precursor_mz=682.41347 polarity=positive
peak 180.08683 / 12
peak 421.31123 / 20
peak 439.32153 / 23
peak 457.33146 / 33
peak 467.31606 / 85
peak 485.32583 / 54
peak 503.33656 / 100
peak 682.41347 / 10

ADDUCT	[M+NH4]+
FORMULA	C36H56O11
FRAGMENTS	503.33656 C30H47O6+, 485.32583 C30H45O5+, 467.31606 C30H43O4+
CLASS	Prenol lipids / Terpene glycosides
NP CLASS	Terpenoids; Triterpenoids; Ursane and Taraxastane triterpenoids
NAME	Ilexsaponin A1
SMILES	CC1CCC2(C(=O)OC3OC(CO)C(O)C(O)C3O)CCC3(C)C(=CCC4C5(C)CCC(O)C(C)(C(=O)O)C5CCC43C)C2C1(C)O
REPORTED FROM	Ilex pubescens, Ilex rotunda and 7 more
INSTRUMENT	Orbitrap ID-X
COLLISION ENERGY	NCE 15%
